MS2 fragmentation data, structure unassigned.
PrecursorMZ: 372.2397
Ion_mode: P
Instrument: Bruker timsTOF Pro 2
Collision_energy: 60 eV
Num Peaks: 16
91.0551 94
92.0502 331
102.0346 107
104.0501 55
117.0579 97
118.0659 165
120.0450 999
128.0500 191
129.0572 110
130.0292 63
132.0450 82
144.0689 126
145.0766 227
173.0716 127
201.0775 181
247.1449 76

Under [M+H]+, neutral M equals 372.2397 - 1.0073 = 371.2324 Da.
Against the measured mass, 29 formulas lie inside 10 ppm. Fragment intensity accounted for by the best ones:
C20H29N5O2 +0.8 ppm, 100%
C17H30FN5O3 -2.3 ppm, 65%
C15H30ClN9 +3.1 ppm, 69%
C18H34N3O3P -3.7 ppm, 65%
C20H29N5O2 accounts for the largest share of fragment intensity and is selected (+0.8 ppm, RDBE 9).
Assigned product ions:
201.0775 C10H9N4O+, loss of C10H21NO
145.0766 C9H9N2+, loss of C11H21N3O2
128.0500 C9H6N+, loss of C11H24N4O2
120.0450 C7H6NO+, loss of C13H24N4O
92.0502 C6H6N+, loss of C14H24N4O2
Fragmentation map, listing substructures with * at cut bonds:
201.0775 *C(=O)c1ccc(NCc2cn(*)nn2)cc1
120.0450 *Nc1ccc(C(*)=O)cc1
92.0502 *Nc1ccc(*)cc1
It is [1-(4-{[(1-tert-butyl-1H-1,2,3-triazol-4-yl)methyl]amino}benzoyl)piperidin-4-yl]methanol, C20H29N5O2; SMILES string CC(C)(C)n1cc(CNc2ccc(C(=O)N3CCC(CO)CC3)cc2)nn1.
